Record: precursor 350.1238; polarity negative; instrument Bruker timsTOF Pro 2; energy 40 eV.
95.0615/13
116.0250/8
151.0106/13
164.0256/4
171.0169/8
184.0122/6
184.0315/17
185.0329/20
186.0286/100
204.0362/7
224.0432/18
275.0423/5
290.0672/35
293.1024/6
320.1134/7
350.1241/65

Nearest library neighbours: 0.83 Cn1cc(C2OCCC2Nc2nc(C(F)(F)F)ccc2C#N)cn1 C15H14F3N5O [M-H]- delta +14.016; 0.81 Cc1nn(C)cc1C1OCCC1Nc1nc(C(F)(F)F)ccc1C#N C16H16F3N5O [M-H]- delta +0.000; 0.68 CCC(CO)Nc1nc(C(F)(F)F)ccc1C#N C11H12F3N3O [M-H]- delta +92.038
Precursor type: [M-H]-
Formula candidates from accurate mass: C16H16F3N5O (+1.1 ppm), C15H23F2NO4S (-1.5 ppm), C9H24F2N5O3PS (+1.5 ppm), C13H18ClN9O (-3.4 ppm), C16H19F2N5S (-5.3 ppm); 66 CHNOPSFCl formulas within 10 ppm
Anyone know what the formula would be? C16H16F3N5O
Candidate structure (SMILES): Cc1c(C2OCCC2Nc2nc(C(F)(F)F)ccc2C#N)cnn1C
